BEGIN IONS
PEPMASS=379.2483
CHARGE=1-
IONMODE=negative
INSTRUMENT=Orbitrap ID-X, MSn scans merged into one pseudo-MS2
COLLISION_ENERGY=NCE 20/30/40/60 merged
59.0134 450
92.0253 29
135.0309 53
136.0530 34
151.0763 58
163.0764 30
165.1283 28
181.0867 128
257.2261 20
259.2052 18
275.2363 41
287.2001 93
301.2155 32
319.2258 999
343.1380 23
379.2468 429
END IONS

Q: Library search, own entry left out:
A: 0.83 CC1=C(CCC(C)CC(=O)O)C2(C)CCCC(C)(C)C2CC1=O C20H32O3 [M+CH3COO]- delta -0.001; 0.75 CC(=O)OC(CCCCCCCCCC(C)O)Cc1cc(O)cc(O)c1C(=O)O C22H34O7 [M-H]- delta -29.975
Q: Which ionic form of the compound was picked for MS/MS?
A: [M-H]-
Q: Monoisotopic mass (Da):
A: 380.2563
Q: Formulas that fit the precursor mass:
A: C17H37ClN4O3 (+0.4 ppm), C16H29FN10 (-1.3 ppm), C23H37FOS (+1.7 ppm), C22H36O5 (-1.8 ppm), C18H32F4N4 (-1.9 ppm); 14 CHNOPSFCl formulas within 5 ppm
Q: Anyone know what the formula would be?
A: C22H36O5
Q: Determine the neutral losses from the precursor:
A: C2H4O2 (acetic acid) to 319.2258
Q: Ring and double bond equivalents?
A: 5
Q: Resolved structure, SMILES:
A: C(C(=O)O)C(C)CCC1=C(C)C(O)C(OC(C)=O)C2C(C)(C)CCCC12C
Q: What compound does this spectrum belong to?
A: 5-(4-acetyloxy-3-hydroxy-2,5,5,8a-tetramethyl-3,4,4a,6,7,8-hexahydronaphthalen-1-yl)-3-methylpentanoic acid
